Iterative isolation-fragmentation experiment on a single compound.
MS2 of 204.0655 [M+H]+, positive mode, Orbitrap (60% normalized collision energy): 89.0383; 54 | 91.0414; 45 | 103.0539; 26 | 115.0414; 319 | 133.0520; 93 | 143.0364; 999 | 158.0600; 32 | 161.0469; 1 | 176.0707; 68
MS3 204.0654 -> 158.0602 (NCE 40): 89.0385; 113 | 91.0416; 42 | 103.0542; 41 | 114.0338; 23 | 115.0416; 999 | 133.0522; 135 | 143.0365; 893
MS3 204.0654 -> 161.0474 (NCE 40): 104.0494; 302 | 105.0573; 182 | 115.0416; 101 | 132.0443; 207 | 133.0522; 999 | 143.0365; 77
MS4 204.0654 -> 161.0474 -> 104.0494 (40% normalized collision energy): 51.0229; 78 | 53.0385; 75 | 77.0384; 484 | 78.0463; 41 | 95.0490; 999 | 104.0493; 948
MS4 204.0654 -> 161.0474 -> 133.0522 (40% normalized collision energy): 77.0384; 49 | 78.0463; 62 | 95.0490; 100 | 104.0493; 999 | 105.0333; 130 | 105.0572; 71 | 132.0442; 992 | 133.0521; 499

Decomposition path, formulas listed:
C11H10NO3+ -(CH2O2)-> C10H8NO+
C11H10NO3+ -(C2H3O)-> C9H7NO2+ -(CO)-> C8H7NO+
What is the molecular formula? C11H9NO3. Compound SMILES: COc1nc(C(=O)O)cc2ccccc12.
